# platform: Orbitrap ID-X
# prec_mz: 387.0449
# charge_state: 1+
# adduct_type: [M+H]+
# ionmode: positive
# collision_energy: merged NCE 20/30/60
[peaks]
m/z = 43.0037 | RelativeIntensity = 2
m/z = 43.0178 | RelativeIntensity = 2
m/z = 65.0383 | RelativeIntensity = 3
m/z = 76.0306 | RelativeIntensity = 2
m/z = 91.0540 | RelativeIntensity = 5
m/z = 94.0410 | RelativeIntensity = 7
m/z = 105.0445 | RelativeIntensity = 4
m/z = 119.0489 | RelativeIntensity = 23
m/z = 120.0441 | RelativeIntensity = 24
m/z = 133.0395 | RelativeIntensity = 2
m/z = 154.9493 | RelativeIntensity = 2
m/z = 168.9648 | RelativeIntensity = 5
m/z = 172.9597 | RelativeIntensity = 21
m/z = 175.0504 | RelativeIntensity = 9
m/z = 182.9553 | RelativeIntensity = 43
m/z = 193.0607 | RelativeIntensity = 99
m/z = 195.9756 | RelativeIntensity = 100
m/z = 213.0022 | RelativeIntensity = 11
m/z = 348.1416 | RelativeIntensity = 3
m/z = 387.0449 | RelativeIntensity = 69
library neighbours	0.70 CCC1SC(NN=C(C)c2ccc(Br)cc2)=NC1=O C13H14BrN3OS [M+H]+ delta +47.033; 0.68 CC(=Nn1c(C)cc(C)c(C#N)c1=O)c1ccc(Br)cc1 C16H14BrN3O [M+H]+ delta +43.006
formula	C17H15BrN4O2
fragments	213.0022 C8H10BrN2+; 195.9756 C8H7BrN+; 175.0504 C9H7N2O2+; 105.0445 C6H5N2+; 65.0383 C5H5+
rdbe	12
smiles	CC(=NNC(=O)c1cc(-c2ccc(C)o2)[nH]n1)c1ccc(Br)cc1
